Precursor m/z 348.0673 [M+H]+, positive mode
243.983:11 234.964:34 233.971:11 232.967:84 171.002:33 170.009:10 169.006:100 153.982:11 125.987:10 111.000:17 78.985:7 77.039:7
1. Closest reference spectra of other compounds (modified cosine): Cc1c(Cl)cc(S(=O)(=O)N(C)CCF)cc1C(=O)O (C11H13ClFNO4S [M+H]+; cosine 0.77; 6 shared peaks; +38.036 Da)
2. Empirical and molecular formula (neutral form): C14H18ClNO5S
3. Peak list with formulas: 232.967 C8H6ClO4S+, 169.006 C8H6ClO2+, 111.000 C6H4Cl+
4. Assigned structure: O=C(OC)c1cc(Cl)ccc1S(=O)(=O)N1CCOCC1(C)C
5. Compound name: methyl 5-chloro-2-[(3,3-dimethylmorpholin-4-yl)sulfonyl]benzoate
6. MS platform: Bruker timsTOF Pro 2
7. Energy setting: 40 eV
8. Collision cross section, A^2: 169.3
